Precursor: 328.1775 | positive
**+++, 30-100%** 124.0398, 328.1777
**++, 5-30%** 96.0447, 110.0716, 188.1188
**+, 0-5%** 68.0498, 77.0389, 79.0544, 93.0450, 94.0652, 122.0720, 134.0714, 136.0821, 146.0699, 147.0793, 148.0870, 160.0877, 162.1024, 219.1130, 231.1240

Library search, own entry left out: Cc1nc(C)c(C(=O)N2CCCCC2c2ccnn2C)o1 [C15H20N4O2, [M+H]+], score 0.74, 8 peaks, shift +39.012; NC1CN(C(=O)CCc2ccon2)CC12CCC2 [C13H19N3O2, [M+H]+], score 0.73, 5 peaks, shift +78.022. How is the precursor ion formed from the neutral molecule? [M+H]+. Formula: C17H21N5O2. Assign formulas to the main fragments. 188.1188 C11H14N3+; 148.0870 C8H10N3+; 124.0398 C6H6NO2+; 110.0716 C5H8N3+; 96.0447 C5H6NO+. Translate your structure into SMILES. C(=O)(c1coc(CC)n1)N1CC2CCC(C1)N2c1cc(C)ncn1. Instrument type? Bruker timsTOF Pro 2. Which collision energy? 20/40/60 eV combined. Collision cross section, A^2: 183.6.
